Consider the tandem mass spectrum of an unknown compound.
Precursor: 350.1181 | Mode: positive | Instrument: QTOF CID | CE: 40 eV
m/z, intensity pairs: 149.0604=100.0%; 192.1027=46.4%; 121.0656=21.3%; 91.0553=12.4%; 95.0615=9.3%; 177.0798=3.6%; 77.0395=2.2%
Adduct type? [M+H]+
Give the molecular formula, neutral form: C16H19N3O4S
Substructure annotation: amide, methoxy, aniline nitrogen, sulfonamide, benzene ring, pyridine
Inferred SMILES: COc1cc(C(=O)NCCS(=O)(=O)Nc2ccccn2)ccc1C
